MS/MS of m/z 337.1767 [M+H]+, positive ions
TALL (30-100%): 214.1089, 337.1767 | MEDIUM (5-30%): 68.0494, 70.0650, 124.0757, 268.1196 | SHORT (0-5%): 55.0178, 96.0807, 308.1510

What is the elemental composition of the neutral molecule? C18H20N6O
Calculated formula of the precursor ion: C18H21N6O+
Which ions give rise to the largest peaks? 268.1196 C14H14N5O+, 214.1089 C11H12N5+, 70.0650 C4H8N+, 68.0494 C4H6N+
Connectivity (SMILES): Cc1cc(C)n(-c2ccc(-c3noc(C4CC45CCNC5)n3)cn2)n1
Instrument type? Orbitrap ID-X
Collision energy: NCE 20%
